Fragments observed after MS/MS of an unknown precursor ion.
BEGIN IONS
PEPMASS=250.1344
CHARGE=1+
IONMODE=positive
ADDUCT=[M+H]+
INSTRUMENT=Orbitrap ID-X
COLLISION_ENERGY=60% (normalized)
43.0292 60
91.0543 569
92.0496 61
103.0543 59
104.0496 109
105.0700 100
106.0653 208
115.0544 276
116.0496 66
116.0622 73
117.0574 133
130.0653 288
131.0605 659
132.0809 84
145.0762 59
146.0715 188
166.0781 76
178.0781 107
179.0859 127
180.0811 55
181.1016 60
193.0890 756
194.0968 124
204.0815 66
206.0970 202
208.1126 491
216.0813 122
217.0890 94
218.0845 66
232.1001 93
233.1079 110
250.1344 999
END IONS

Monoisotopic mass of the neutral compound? 249.1266
Which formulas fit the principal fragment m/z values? 193.0890 C14H11N+, 131.0605 C8H7N2+, 91.0543 C7H7+
Ion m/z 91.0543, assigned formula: C7H7+
Neutral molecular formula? C16H15N3
What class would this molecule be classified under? Organoheterocyclic compounds > Benzazepines > Dibenzazepines
Functional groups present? aniline nitrogen, guanidine, benzene ring
Which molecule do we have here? epinastine
Output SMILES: c1cccc2c1Cc1ccccc1N1C(N)=NCC21
